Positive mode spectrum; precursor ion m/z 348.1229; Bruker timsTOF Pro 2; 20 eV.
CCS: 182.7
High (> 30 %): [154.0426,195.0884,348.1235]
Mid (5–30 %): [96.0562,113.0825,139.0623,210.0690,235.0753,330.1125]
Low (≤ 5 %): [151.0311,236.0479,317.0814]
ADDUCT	[M+H]+
NEUTRAL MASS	347.1149
PRECURSOR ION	C16H19ClN5O2+
FRAGMENTS	210.0690 C11H13ClNO+; 195.0884 C8H11N4O2+; 154.0426 C8H9ClN+; 113.0825 C4H9N4+; 96.0562 C4H6N3+
FORMULA	C16H18ClN5O2
RDBE	10
GROUPS	amide; lactam; benzene ring; aryl chloride
SMILES	CN1C(=O)CC(C(=O)NCc2ncn(C)n2)C1c1cccc(Cl)c1
